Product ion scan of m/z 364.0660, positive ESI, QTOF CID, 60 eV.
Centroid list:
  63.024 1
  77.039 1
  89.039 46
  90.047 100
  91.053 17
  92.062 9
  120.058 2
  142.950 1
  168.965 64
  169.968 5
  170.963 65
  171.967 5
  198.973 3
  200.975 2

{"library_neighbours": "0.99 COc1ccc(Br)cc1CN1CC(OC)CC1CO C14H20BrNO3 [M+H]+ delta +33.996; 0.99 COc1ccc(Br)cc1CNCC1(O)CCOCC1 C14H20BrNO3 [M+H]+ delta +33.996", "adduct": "[M+H]+", "neutral_mass": "363.0582", "formula": "C16H18BrN3O2", "smiles": "COc1ccc(Br)cc1CN(C)C(=O)c1cc(C2CC2)[nH]n1"}
